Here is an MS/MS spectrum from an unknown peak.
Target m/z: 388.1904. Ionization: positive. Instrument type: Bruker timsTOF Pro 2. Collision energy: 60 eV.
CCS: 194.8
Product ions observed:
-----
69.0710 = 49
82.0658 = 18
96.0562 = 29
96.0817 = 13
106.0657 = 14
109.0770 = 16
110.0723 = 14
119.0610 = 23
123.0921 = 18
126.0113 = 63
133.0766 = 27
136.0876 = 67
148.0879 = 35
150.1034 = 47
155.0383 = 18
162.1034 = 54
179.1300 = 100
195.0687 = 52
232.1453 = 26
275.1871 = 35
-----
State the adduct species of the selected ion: [M+H]+. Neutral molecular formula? C20H26ClN5O. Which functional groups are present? amide; tertiary amine; pyridine; piperidine; pyrazole; aryl chloride. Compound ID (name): N-(3-{1-[(3-chloropyridin-2-yl)methyl]piperidin-3-yl}-1H-pyrazol-4-yl)cyclopentanecarboxamide. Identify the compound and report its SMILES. O=C(Nc1c[nH]nc1C1CCCN(Cc2ncccc2Cl)C1)C1CCCC1.
